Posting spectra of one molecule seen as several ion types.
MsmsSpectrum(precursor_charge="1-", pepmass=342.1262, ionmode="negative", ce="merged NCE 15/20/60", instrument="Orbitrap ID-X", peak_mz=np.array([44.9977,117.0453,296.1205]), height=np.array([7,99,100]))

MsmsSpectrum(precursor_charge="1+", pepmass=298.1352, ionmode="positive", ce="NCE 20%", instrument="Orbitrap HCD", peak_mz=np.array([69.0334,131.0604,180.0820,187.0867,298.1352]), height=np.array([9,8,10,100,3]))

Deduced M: 297.1280 from 342.1262 as [M+HCOO]-, 297.1279 from 298.1352 as [M+H]+.
What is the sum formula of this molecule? C17H16FN3O
Which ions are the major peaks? from the [M+HCOO]- precursor, 296.1205 C17H15FN3O-; 117.0453 C7H5N2-
Report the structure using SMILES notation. CC(Cn1ncc2ccccc21)C(=O)Nc1ccc(F)cc1
